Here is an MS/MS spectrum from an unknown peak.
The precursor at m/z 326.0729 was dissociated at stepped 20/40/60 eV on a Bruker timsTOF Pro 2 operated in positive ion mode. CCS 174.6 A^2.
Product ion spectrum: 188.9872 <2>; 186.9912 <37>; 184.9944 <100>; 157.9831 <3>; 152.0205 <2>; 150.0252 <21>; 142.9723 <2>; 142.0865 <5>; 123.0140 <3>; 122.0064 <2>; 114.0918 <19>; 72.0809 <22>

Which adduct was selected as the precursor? [M+H]+
Which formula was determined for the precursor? C14H17ClN3O2S+
Fragment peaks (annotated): 184.9944 C7H6ClN2S+; 150.0252 C7H6N2S+; 142.0865 C7H12NO2+; 114.0918 C6H12NO+; 72.0809 C4H10N+
List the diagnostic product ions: 72.0809 = valine immonium
Elemental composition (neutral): C14H16ClN3O2S
Output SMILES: c12cc(Cl)ccc1sc(NC(=O)C(NC(C)=O)C(C)C)n2
